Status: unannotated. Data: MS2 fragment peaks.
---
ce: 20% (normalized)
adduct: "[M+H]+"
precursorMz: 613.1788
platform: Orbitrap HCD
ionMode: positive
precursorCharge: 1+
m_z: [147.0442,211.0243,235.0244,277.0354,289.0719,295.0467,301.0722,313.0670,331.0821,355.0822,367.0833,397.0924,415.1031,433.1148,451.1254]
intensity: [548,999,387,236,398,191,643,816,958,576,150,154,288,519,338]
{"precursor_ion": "C27H33O16+", "formula": "C27H32O16", "class": "Organic oxygen compounds > Organooxygen compounds > Carbohydrates and carbohydrate conjugates", "groups": "ketone; phenol; alcohol; benzene ring", "smiles": "OC1C(CO)OC(C2(O)C(=O)C(=C(O)C=Cc3ccc(O)cc3)C(O)=C(C3OC(CO)C(O)C(O)C3O)C2=O)C(O)C1O", "name": "Hydroxysafflor Yellow A"}
